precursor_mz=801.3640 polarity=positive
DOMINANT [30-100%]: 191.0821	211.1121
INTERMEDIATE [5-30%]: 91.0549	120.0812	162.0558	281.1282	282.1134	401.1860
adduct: [2M+H]+
formula: C25H24N2O3
smiles: c1cccc(COc2cccc(C(C)NC(=O)C3CNC(=O)c4ccccc43)c2)c1
instrument: Bruker timsTOF Pro 2
collision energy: 40 eV
ccs: 270.9
